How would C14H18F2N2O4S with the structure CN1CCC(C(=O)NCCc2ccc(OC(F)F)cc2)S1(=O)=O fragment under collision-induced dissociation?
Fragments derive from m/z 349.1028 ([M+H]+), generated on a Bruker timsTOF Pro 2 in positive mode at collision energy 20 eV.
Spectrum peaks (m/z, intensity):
peak_mz: 329.0976; 309.0911; 269.1467; 249.1410; 245.1289; 229.1344; 221.1456; 204.1027; 190.0882; 175.0543; 171.0623; 153.0720; 146.0282; 123.0612; 102.0380
Intensity: 77; 20; 29; 11; 17; 18; 14; 36; 10; 19; 100; 11; 33; 10; 13
